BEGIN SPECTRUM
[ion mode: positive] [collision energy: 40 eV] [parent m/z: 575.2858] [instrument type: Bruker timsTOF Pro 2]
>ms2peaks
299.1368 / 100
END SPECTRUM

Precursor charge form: [2M+Na]+
Elemental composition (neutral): C15H20N2O3
Give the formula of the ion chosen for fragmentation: C30H40N4NaO6+
